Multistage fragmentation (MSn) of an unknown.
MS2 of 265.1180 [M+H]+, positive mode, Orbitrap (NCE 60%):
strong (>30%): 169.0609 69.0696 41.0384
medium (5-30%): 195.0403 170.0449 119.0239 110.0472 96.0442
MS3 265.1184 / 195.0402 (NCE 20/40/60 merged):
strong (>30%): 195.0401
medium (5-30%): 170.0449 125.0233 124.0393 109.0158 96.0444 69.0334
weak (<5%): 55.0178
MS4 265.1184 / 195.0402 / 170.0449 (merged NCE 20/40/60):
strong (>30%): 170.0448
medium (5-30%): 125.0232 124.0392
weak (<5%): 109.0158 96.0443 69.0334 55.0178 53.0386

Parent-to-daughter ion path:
C13H17N2O4+, minus C5H10 gives C8H7N2O4+
Give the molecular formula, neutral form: C13H16N2O4. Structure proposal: C(C)(C(=O)Nc1ncc(C(=O)OC)cc1O)C1CC1.
